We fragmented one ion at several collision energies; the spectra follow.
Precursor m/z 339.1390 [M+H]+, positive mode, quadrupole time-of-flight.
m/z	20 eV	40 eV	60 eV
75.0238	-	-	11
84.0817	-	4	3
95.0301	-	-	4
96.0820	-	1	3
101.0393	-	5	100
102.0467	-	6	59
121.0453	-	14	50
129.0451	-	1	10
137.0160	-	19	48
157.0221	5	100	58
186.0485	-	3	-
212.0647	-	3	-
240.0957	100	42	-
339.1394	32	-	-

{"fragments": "240.0957 C13H16ClFN+; 157.0221 C8H7ClF+; 121.0453 C8H6F+", "formula": "C16H20ClFN4O", "smiles": "OCc1cn(C2CCCN(CCc3c(F)cccc3Cl)C2)nn1"}
